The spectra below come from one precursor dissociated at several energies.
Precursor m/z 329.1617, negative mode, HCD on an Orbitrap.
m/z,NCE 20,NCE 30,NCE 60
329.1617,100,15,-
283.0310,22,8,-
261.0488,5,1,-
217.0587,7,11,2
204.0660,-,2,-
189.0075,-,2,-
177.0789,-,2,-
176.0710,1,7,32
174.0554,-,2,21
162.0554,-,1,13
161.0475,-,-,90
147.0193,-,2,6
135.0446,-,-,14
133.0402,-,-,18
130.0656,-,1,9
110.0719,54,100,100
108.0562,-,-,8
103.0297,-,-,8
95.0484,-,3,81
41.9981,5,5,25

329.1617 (C17H21N4O3-) is most intense at low collision energy but is overtaken by 110.0719 (C5H8N3-) at high collision energy.
Ion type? [M-H]-
What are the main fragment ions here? 176.0710 C10H10NO2-, 174.0554 C10H8NO2-, 162.0554 C9H8NO2-, 135.0446 C8H7O2-, 110.0719 C5H8N3-, 95.0484 C4H5N3-, 41.9981 CNO-
Formula: C17H22N4O3
Inferred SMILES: COc1cc2c(cc1OC)CN(C(=O)Nc1cc(C)nn1C)CC2
